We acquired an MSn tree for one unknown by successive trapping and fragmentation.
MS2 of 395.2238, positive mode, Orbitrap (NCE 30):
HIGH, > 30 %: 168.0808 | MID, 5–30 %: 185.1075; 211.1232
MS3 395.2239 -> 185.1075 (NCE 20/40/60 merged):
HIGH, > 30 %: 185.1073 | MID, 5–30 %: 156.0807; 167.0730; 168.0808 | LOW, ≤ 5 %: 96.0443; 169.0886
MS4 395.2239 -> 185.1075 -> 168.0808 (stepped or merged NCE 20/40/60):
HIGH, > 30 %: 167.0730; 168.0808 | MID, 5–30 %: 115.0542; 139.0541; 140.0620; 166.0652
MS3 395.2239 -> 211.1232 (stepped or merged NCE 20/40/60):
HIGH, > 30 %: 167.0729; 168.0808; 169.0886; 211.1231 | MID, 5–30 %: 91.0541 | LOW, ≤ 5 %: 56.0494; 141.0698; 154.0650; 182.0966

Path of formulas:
C26H27N4+ -(C14H14N2)-> C12H13N2+ -(H3N)-> C12H10N+
C26H27N4+ -(C12H12N2)-> C14H15N2+
ADDUCT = [M+H]+
FORMULA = C26H26N4
CLASS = Organoheterocyclic compounds > Pyridines and derivatives > Phenylpyridines
SMILES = c1cccnc1-c1ccc(CNCCNCc2ccc(-c3ccccn3)cc2)cc1
